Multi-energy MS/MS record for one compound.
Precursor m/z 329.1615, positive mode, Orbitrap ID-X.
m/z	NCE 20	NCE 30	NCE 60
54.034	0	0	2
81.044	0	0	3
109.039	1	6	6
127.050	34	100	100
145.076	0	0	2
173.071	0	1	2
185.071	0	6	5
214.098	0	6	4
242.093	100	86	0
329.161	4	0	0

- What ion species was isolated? [M+H]+
- Suggest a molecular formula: C17H20N4O3
- Write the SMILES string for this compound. Cc1ccc(NC(=O)c2cn(C)cn2)cc1C(=O)N1CCOCC1
